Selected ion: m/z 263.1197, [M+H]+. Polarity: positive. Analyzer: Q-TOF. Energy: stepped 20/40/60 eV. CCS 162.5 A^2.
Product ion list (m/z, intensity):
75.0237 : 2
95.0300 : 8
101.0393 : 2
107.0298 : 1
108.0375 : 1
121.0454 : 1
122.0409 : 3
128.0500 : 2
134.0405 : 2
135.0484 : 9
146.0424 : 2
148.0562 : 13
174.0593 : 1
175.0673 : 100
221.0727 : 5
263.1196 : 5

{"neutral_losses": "C3H6 (propene) to 221.0727; C4H8O2 (C4H8O2) to 175.0673", "formula": "C14H15FN2O2", "smiles": "CCCOC(=O)Cc1ccn(-c2ccc(F)cc2)n1"}
